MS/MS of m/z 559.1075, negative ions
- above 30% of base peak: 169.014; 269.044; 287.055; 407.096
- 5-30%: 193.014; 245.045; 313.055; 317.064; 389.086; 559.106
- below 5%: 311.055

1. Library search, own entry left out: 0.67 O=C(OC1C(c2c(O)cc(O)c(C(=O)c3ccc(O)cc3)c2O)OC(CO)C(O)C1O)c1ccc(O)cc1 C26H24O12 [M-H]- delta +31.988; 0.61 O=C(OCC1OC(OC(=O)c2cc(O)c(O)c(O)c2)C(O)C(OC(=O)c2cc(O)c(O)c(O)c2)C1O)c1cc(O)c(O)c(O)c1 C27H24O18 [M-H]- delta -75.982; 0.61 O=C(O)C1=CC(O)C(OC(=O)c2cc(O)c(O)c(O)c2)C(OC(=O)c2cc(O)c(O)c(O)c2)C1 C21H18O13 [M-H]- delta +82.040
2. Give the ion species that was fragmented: [M-H]-
3. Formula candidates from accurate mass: C15H26ClFN10O6S2 (-0.5 ppm), C23H21F5N4O5S (-0.9 ppm), C26H24O14 (-3.3 ppm), C19H26F2N2O13S (+4.3 ppm); 395 CHNOPSFCl formulas within 5 ppm
4. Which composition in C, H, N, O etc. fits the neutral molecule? C26H24O14
5. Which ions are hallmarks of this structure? 169.014 = gallate
6. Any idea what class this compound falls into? Organic oxygen compounds > Organooxygen compounds > Carbohydrates and carbohydrate conjugates
7. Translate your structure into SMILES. c1cc(O)ccc1C(=O)c1c(O)cc(O)c(C2OC(CO)C(O)C(O)C2OC(=O)c2cc(O)c(O)c(O)c2)c1O
8. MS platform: Orbitrap ID-X
9. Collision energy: NCE 20
